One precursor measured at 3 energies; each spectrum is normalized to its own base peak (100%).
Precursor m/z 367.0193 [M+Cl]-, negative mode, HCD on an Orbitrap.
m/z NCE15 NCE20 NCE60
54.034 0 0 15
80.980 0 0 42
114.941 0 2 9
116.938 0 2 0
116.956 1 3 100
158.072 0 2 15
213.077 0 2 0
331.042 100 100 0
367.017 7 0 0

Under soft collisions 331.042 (C15H12ClN4OS-) leads; under hard collisions 116.956 (C4H2ClS-) leads.
1. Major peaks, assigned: 331.042 C15H12ClN4OS-, 158.072 C9H8N3-, 116.956 C4H2ClS-, 80.980 C4HS-
2. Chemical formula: C15H13ClN4OS
3. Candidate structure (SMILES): Cn1nc(-c2ccncc2)cc1CNC(=O)c1ccc(Cl)s1
